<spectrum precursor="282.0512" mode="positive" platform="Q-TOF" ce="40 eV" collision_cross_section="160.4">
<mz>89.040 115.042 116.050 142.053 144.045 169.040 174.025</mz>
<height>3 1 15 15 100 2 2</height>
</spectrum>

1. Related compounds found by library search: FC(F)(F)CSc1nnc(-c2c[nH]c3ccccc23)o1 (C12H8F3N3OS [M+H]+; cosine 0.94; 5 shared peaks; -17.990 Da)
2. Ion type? [M+H]+
3. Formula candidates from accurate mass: C12H9F2N3OS (+1.7 ppm), C11H14ClF2NOS (-4.8 ppm), C9H7F4N3O3 (+5.6 ppm), C12H4FN7O (-7.9 ppm); 39 CHNOPSFCl formulas within 10 ppm
4. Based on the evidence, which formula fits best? C12H9F2N3OS
5. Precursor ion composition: C12H10F2N3OS+
6. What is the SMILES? FC(F)CSc1nnc(-c2c[nH]c3ccccc23)o1
